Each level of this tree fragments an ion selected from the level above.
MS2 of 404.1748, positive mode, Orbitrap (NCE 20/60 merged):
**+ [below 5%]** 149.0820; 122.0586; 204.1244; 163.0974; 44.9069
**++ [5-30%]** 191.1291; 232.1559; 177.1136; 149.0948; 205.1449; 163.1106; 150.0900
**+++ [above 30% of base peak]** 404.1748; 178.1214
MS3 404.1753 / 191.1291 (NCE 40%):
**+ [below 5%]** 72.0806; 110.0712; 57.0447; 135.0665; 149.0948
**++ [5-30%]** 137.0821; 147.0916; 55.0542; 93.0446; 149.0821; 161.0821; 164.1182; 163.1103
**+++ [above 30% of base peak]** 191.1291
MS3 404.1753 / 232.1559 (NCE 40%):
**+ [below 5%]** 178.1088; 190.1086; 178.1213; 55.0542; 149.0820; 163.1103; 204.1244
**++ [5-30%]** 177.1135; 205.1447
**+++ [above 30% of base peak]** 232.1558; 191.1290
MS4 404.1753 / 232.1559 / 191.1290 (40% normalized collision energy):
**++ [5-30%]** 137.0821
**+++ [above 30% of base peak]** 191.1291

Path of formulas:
C19H26N5O3S+, minus C9H11NO3S gives C10H15N4+
C19H26N5O3S+, minus C7H8O3S gives C12H18N5+, minus C2H3N gives C10H15N4+
{"adduct": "[M+H]+", "formula": "C19H25N5O3S", "name": "1-{2-ETHYL-2H,3H-IMIDAZO[1,2-C]PYRIMIDIN-7-YL}-4-(3-METHOXYBENZENESULFONYL)PIPERAZINE", "smiles": "CCC1CN2C=NC(N3CCN(S(=O)(=O)c4cccc(OC)c4)CC3)=CC2=N1"}
